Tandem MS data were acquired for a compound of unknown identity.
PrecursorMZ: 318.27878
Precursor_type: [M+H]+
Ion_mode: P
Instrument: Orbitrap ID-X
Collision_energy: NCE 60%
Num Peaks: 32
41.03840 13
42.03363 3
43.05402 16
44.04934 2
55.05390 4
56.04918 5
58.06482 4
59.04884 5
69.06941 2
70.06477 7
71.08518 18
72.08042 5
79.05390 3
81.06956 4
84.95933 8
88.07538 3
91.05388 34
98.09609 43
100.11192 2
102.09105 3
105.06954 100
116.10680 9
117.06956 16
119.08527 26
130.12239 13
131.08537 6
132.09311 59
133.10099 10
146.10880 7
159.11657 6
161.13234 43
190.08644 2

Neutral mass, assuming [M+H]+: 318.27878 - 1.0073 = 317.2715 Da.
Mass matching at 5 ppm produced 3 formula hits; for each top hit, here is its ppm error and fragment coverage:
C21H35NO -1.1 ppm, 98%
C14H32FN7 +3.7 ppm, 40%
C18H36FNO2 -4.7 ppm, 32%
Under C21H35NO, m/z 130.12239 reads as C7H16NO+; under C14H32FN7 it has no valid formula.
Top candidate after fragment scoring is C21H35NO at -1.1 ppm with RDBE 5.
MS2 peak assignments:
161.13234 C12H17+, loss of C9H19NO
132.09311 C10H12+, loss of C11H24NO
119.08527 C9H11+, loss of C12H25NO
98.09609 C6H12N+, loss of C15H24O
91.05388 C7H7+, loss of C14H29NO; benzyl/tropylium
The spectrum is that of Amorolfine, C21H35NO, SMILES c1cc(CC(C)CN2CC(C)OC(C)C2)ccc1C(C)(C)CC.
Chemical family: Benzene and substituted derivatives / Phenylpropanes
